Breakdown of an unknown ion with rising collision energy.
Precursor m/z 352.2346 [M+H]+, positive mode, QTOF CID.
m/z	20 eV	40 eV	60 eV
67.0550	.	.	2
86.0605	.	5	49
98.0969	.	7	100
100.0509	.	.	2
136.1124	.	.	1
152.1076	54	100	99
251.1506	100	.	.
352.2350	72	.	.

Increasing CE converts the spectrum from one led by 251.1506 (C12H19N4O2+) to one led by 98.0969 (C6H12N+).
Product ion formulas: 251.1506 C12H19N4O2+; 152.1076 C9H14NO+; 98.0969 C6H12N+; 86.0605 C4H8NO+
Molecular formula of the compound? C17H29N5O3
Proposed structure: COC1CCN(C2CCCC2N(C)C(=O)CCn2ncn(C)c2=O)C1
